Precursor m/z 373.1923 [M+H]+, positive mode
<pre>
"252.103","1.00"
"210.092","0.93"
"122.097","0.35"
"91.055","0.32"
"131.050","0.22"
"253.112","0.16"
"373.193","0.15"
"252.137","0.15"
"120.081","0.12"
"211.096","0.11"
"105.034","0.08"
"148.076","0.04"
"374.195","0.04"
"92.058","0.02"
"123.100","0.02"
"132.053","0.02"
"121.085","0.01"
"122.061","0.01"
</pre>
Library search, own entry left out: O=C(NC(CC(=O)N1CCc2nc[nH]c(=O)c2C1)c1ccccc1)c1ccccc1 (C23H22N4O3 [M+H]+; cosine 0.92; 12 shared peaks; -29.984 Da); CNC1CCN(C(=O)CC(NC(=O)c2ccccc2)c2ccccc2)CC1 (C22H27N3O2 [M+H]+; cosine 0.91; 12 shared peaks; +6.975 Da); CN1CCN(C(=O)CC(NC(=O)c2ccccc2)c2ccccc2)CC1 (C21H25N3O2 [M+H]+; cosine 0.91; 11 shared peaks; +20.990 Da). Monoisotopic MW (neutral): 372.1838. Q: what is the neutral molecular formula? C24H24N2O2. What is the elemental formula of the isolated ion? C24H25N2O2+. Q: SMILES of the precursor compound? CN(Cc1ccccc1)C(=O)CC(NC(=O)c1ccccc1)c1ccccc1. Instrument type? Bruker timsTOF Pro 2. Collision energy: 20 eV. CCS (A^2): 193.0.
